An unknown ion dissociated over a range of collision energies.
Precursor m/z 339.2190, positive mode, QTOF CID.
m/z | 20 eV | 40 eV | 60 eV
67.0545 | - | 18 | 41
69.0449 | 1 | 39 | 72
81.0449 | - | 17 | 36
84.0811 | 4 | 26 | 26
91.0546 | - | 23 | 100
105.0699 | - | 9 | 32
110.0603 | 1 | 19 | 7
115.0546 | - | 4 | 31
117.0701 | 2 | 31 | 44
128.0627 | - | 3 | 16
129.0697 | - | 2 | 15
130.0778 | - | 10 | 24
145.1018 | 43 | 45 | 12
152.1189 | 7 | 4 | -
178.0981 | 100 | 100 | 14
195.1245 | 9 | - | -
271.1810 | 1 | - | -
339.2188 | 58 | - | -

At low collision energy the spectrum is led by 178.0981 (C9H12N3O+); at high energy, 91.0546 (C7H7+) takes over.
1. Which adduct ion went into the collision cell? [M+H]+
2. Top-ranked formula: C20H26N4O
3. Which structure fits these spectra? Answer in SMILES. O=C(NCC1(Cc2ccccc2)CC1)N1CCC(n2cccn2)CC1
